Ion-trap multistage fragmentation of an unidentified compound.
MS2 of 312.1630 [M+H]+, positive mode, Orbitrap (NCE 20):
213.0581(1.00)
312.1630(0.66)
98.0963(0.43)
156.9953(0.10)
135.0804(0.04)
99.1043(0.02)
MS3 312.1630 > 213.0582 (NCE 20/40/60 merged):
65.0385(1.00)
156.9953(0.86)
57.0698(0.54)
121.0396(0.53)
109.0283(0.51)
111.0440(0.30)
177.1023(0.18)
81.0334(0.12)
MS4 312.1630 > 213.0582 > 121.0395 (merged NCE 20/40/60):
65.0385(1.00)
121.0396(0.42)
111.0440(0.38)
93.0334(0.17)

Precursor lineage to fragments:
C16H26NO3S+ -(C6H13N)-> C10H13O3S+
Based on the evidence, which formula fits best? C16H25NO3S
Candidate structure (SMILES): CCCCOc1ccc(S(=O)(=O)N2CCCCCC2)cc1
